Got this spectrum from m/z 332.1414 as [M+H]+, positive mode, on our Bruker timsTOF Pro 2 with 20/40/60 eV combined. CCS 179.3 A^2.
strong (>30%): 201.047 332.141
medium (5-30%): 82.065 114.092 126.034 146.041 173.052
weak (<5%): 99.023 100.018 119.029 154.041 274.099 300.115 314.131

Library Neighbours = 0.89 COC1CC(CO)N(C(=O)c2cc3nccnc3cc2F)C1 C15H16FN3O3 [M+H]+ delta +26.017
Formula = C17H18FN3O3
Fragments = 201.047 C11H6FN2O+, 146.041 C9H5FN+, 114.092 C6H12NO+
Smiles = COC1CC(CO)N(C(=O)c2ccc(-c3cncnc3)cc2F)C1
